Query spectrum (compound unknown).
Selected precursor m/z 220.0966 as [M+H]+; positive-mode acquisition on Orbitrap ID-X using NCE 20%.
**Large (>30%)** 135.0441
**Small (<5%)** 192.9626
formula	C12H13NO3
name	aniracetam
smiles	COc1ccc(C(=O)N2CCCC2=O)cc1
